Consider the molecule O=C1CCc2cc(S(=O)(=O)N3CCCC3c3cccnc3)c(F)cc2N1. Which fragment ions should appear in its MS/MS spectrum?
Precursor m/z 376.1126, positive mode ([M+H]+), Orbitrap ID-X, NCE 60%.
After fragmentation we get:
70.0649:16[C4H8N+] 79.0414:8[C5H5N+] 80.0492:7[C5H6N+] 93.0570:22[C6H7N+] 105.0444:52[C6H5N2+] 106.0649:10[C7H8N+] 117.0571:3[C8H7N+] 118.0649:8[C8H8N+] 119.0602:70[C7H7N2+] 120.0680:100[C7H8N2+] 130.0650:8[C9H8N+] 132.0806:3[C9H10N+] 136.0557:2[C8H7FN+] 147.0916:33[C9H11N2+] 148.0994:3[C9H12N2+] 152.0505:5[C8H7FNO+] 164.0507:7[C9H7FNO+] 180.0457:14
